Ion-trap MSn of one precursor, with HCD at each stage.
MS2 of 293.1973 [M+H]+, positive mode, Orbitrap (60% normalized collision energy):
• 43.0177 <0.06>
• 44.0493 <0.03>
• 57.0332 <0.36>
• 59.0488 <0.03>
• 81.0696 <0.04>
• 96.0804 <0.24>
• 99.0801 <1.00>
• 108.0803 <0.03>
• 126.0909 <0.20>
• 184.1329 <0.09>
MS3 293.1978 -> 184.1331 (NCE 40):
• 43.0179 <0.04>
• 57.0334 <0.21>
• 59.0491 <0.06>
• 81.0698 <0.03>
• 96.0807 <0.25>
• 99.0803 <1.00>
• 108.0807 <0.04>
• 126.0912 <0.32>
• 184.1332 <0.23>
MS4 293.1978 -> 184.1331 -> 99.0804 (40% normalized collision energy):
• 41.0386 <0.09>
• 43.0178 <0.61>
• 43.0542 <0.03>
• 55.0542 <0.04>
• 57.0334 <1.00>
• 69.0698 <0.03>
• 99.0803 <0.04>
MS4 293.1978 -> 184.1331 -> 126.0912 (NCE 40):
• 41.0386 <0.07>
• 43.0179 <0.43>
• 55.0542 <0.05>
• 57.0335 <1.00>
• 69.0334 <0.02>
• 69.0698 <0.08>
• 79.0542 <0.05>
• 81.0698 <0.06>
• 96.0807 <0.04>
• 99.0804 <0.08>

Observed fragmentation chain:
C15H25N4O2+ -(C5H7N3)-> C10H18NO2+ -(C4H7NO)-> C6H11O+
C15H25N4O2+ -(C5H7N3)-> C10H18NO2+ -(C3H6O)-> C7H12NO+
1. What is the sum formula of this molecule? C15H24N4O2
2. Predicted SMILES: CC(Cn1cc(C2CC2)nn1)NC(=O)C1(C)CCCOC1
